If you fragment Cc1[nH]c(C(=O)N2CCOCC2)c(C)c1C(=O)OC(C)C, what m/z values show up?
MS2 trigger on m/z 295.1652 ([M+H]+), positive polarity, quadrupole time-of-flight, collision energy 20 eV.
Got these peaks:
[
208.097; 1.00
295.166; 0.54
166.050; 0.24
114.055; 0.23
122.060; 0.16
253.118; 0.08
88.076; 0.07
70.029; 0.02
]
